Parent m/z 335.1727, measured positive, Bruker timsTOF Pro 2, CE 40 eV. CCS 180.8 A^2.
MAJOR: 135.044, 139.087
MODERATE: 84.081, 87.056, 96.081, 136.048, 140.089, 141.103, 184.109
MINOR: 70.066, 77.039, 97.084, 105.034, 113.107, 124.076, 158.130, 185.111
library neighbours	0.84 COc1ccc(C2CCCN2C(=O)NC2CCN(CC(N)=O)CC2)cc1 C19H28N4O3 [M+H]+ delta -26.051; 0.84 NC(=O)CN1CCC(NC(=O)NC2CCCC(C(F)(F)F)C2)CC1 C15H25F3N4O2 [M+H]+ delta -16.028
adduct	[M+H]+
formula	C16H22N4O4
precursor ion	C16H23N4O4+
diagnostic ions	135.044 = methylenedioxybenzyl or methoxybenzoyl; 84.081 = tetrahydropyridinium (piperidine type); 77.039 = phenyl
groups	amide; tertiary amine; urea; benzene ring; piperidine
smiles	NC(=O)CN1CCC(NC(=O)NCc2ccc3c(c2)OCO3)CC1
name	2-[4-({[(1,3-dioxaindan-5-yl)methyl]carbamoyl}amino)piperidin-1-yl]acetamide
